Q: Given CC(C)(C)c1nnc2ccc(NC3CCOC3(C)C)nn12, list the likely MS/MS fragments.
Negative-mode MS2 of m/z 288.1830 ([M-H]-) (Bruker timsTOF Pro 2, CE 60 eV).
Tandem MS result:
# 30-100%
159.0680 [C8H7N4-]
# 5-30%
148.0878,174.0784 [C8H8N5-],175.0995 [C9H11N4-]
# 0-5%
89.0147,91.0308,105.0333,132.0568,134.0731,190.1095 [C9H12N5-],226.1090 [C12H12N5-],242.1403 [C13H16N5-]
CCS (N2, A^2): 172.7
